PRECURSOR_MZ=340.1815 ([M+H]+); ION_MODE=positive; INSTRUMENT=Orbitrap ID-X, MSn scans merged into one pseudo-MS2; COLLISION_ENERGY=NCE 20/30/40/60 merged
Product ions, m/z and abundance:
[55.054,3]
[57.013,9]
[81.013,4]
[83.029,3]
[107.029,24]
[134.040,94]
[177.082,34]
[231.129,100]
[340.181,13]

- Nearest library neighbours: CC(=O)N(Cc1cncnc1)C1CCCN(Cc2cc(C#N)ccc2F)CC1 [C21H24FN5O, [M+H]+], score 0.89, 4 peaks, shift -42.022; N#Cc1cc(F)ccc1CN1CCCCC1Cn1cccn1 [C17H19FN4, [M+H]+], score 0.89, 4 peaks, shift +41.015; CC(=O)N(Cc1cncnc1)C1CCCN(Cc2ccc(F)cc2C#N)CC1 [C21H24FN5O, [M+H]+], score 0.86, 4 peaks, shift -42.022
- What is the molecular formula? C20H22FN3O
- Product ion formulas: 231.129 C14H16FN2+, 177.082 C10H10FN2+, 134.040 C8H5FN+
- Functional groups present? tertiary amine, nitrile, benzene ring, pyridine, piperidine, aryl fluoride
- Molecular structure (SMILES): Cc1cc(OCC2CCCN(Cc3ccc(C#N)cc3F)C2)ccn1
